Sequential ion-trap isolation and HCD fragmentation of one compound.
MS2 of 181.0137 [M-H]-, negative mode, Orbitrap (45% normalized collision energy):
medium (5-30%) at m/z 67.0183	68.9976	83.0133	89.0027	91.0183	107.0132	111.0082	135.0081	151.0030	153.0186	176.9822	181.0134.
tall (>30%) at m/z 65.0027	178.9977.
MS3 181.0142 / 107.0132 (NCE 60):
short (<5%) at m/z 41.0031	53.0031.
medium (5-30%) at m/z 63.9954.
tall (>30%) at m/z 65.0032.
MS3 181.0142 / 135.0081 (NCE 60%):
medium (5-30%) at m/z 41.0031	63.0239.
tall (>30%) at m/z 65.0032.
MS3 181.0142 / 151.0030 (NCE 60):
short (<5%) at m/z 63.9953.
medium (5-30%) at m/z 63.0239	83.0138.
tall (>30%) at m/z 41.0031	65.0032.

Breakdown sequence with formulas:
C8H5O5-, minus C2H2O3 gives C6H3O2-
C8H5O5-, minus CH2O2 gives C7H3O3-
C8H5O5-, minus CH2O gives C7H3O4-
{"formula": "C8H6O5", "class": "Phenols", "np_class": "Polyketides; Phloroglucinols", "name": "2,4,6-Trihydroxyisophthalaldehyde", "smiles": "c1(O)cc(O)c(C=O)c(O)c1C=O", "reported_from": "Eucalyptus globulus, Bruguiera sexangula, Bruguiera exaristata"}
